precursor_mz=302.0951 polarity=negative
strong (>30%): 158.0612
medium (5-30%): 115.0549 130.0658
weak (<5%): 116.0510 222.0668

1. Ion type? [M-H]-
2. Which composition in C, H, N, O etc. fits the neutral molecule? C15H14FN3O3
3. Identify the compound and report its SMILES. O=C(O)Cn1ccc(NC(=O)C2(c3ccccc3F)CC2)n1
4. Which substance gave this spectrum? 2-{3-[1-(2-fluorophenyl)cyclopropaneamido]-1H-pyrazol-1-yl}acetic acid
5. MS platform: Bruker timsTOF Pro 2
6. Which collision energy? 40 eV
7. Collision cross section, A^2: 169.2
